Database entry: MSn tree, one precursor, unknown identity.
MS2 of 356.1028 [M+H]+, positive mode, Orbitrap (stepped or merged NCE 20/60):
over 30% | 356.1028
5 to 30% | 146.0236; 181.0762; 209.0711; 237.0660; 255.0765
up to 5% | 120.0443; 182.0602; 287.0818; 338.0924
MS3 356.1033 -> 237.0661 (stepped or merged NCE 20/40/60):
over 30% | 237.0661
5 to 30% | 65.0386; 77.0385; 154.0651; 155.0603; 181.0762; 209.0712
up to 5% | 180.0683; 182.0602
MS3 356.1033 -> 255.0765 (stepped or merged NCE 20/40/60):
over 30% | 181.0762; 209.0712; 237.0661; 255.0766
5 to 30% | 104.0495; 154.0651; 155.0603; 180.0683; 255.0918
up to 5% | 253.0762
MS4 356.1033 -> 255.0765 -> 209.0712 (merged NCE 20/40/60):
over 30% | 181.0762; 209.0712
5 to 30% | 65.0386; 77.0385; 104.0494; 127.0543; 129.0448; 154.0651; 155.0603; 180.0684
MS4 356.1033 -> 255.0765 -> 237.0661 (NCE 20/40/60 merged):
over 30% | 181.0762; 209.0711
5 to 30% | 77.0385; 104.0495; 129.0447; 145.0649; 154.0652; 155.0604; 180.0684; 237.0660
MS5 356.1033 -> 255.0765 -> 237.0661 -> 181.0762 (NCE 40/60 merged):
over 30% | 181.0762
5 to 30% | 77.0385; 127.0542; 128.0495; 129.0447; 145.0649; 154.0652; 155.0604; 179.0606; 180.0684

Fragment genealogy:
C21H14N3O3+ -(C7H5NO)-> C14H9N2O2+
FORMULA: C21H13N3O3
SMILES: O=C1Nc2ccccc2-c2nc3ccccc3c(=O)n2-c2c(O)cccc21
